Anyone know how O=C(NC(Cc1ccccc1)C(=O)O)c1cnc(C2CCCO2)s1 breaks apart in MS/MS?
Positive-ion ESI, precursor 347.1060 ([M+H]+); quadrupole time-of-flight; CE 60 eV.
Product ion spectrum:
+++ (over 30%): [123.0139 [C6H5NS+],136.0218 [C7H6NS+],137.0296 [C7H7NS+],138.0373 [C7H8NS+]]
++ (5 to 30%): [80.0497,86.0061 [C3H4NS+],91.0546 [C7H7+],94.0651,98.0060 [C4H4NS+],104.0509,105.0575,110.0059 [C5H4NS+],112.0222 [C5H6NS+],124.0214 [C6H6NS+],126.0373 [C6H8NS+],128.0494 [C9H6N+],138.0013 [C6H4NOS+],152.0162 [C7H6NOS+],155.0401 [C7H9NOS+],163.0327 [C8H7N2S+]]
